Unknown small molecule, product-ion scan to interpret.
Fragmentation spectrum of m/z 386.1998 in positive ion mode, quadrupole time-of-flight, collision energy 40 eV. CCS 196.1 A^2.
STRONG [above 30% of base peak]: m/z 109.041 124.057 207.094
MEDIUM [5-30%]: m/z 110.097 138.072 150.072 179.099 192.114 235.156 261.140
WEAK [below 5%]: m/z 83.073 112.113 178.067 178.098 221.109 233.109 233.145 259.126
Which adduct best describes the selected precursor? [M+H]+
Which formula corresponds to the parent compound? C20H24FN5O2
Molecule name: N-{1-[1-(2-fluorophenyl)-2-oxopyrrolidin-3-yl]piperidin-4-yl}-1-methyl-1H-pyrazole-4-carboxamide
Please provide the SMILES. Cn1cc(C(=O)NC2CCN(C3CCN(c4ccccc4F)C3=O)CC2)cn1
